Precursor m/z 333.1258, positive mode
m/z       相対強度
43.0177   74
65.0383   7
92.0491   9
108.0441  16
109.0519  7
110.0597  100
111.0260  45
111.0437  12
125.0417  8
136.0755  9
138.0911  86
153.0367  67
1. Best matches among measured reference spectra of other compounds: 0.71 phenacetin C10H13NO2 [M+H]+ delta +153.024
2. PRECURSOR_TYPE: [M+H]+
3. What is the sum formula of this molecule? C17H20N2O3S
4. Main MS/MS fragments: 153.0367 C8H9OS+, 138.0911 C8H12NO+, 136.0755 C8H10NO+, 111.0260 C6H7S+, 110.0597 C6H8NO+, 108.0441 C6H6NO+, 92.0491 C6H6N+, 43.0177 C2H3O+
5. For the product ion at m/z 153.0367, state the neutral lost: C9H12N2O2
6. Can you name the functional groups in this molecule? ketone, urea, benzene ring, thiophene
7. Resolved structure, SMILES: CCOc1ccc(NC(=O)NCCc2ccc(C(C)=O)s2)cc1
8. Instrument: Orbitrap ID-X
9. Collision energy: NCE 60
